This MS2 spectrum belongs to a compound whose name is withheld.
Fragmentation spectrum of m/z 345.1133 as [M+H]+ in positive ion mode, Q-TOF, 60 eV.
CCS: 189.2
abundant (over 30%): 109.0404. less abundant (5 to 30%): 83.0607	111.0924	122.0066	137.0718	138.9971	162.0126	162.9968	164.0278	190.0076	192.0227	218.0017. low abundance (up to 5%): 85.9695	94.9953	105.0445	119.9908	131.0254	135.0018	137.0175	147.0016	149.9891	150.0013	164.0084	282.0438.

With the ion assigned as [M+H]+, the free molecule has mass 345.1133 - 1.0073 = 344.1060.
Considering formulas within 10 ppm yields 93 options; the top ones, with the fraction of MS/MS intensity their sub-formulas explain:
C15H16N6O2S +1.4 ppm, 99%
C12H17FN6O3S -1.9 ppm, 94%
C10H17ClN10S +3.9 ppm, 96%
Fragment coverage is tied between C15H16N6O2S and C10H17ClN10S; the assignment is C15H16N6O2S (+1.4 ppm, RDBE 11).
Main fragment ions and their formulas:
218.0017 C9H4N3O2S+, loss of C6H13N3
190.0076 C8H4N3OS+, loss of C7H13N3O
162.0126 C7H4N3S+, loss of C8H13N3O2
137.0718 C7H9N2O+, loss of C8H8N4OS
111.0924 C6H11N2+, loss of C9H6N4O2S
109.0404 C5H5N2O+, loss of C10H12N4OS
83.0607 C4H7N2+, loss of C11H10N4O2S
The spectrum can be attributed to N-[4-(5-carbamoyl-1H-pyrrol-3-yl)-1,3-thiazol-2-yl]-1-ethyl-3-methyl-1H-pyrazole-5-carboxamide, C15H16N6O2S, CCn1nc(C)cc1C(=O)Nc1nc(-c2c[nH]c(C(N)=O)c2)cs1.
